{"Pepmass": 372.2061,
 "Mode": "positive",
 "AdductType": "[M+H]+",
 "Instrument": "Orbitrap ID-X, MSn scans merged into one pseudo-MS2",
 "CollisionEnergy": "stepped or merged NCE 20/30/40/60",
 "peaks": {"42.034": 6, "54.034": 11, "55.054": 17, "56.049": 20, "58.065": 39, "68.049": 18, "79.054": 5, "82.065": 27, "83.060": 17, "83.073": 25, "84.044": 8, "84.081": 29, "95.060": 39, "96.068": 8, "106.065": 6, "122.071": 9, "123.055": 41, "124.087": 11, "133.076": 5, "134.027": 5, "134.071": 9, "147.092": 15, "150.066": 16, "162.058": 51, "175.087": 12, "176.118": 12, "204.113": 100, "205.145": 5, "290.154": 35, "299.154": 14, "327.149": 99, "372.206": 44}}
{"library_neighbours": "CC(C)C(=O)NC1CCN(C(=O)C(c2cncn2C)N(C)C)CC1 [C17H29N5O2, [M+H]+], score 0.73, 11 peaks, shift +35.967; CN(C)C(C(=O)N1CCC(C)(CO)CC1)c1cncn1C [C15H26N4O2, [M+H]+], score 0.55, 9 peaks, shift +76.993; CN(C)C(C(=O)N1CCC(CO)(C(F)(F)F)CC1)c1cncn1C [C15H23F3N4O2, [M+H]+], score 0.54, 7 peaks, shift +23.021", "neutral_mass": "371.1991", "formula": "C16H29N5O3S", "fragments": "327.149 C14H23N4O3S+; 204.113 C11H14N3O+; 162.058 C6H12NO2S+; 123.055 C6H7N2O+; 95.060 C5H7N2+", "groups": "amide, tertiary amine, sulfonamide, piperidine, imidazole", "smiles": "S(C)(=O)(=O)N(CC)C1CCN(C(=O)C(c2cncn2C)N(C)C)CC1"}
